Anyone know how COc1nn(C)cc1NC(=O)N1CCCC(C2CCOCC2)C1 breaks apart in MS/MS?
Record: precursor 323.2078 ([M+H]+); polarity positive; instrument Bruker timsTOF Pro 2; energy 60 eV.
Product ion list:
strong (>30%): 77.040 79.055 81.071 84.082 91.055 93.071 95.086 105.071 126.067 139.038 170.155
medium (5-30%): 82.066 83.050 96.082 107.086 109.102 110.097 112.076 122.097 124.113
